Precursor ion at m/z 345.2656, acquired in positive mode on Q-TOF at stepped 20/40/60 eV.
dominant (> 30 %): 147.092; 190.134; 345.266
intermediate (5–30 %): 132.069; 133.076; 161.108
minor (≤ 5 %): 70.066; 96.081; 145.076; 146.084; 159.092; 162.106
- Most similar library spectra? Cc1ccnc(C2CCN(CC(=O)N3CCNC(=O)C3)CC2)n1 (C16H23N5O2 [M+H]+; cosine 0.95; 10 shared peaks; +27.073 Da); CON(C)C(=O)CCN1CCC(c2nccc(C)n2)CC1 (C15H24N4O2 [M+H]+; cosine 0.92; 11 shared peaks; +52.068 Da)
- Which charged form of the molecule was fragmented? [M+H]+
- Elemental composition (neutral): C20H32N4O
- Label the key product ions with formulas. 190.134 C11H16N3+; 161.108 C10H13N2+; 147.092 C9H11N2+; 133.076 C8H9N2+; 132.069 C8H8N2+
- Enter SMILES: Cc1ccnc(C2CCN(CCC(=O)NCC3CCCCC3)CC2)n1
- Compound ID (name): N-(cyclohexylmethyl)-3-[4-(4-methylpyrimidin-2-yl)piperidin-1-yl]propanamide
